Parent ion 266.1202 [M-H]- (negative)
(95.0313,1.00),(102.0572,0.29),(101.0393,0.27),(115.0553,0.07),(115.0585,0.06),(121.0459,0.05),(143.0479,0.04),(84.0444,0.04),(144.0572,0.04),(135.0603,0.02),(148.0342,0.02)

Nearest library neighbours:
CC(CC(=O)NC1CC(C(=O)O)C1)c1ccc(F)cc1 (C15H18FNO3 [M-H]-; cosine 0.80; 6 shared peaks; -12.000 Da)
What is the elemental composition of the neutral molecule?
C14H18FNO3
Degree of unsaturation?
6
Groups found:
carboxylic acid; amide; benzene ring; aryl fluoride
Structure, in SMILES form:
CC(CC(=O)NCCCC(=O)O)c1ccc(F)cc1
Instrument:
Bruker timsTOF Pro 2
CE:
60 eV
CCS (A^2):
162.8
